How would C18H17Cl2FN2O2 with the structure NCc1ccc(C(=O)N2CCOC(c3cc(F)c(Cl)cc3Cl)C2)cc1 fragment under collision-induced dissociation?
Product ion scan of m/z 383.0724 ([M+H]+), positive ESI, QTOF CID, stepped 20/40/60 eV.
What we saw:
[77.0391, 4] [C6H5+] [79.0546, 4] [C6H7+] [89.0388, 21] [C7H5+] [105.0341, 18]
[106.0655, 11] [C7H8N+] [116.0499, 7] [C8H6N+] [134.0605, 100] [C8H8NO+] [258.0246, 2]
[279.0143, 11] [296.0407, 2] [C15H13Cl2FN+] [366.0472, 5] [C18H15Cl2FNO2+] [383.0732, 71] [C18H18Cl2FN2O2+]
